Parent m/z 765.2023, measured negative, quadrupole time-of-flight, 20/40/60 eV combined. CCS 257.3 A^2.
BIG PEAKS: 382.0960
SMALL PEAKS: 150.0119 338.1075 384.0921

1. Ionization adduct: [2M-H]-
2. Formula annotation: C20H18ClN3O3
3. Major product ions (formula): 382.0960 C20H17ClN3O3-, 150.0119 C8H5ClN-
4. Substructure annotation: amide, carbamate, benzene ring, indole, aryl chloride
5. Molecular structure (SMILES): CC(NC(=O)c1cc2cc(Cl)ccc2[nH]1)c1cccc(N2CCOC2=O)c1
